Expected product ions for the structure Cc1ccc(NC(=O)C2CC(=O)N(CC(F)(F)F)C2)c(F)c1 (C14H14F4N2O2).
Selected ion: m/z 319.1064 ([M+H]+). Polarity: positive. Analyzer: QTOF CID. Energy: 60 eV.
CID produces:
abundant [>30%]: 92.0310; 112.0373; 124.0561
less abundant [5-30%]: 77.0392; 83.0113; 97.0451; 106.0653; 110.0213; 111.0480; 126.0715; 138.0715; 162.0718
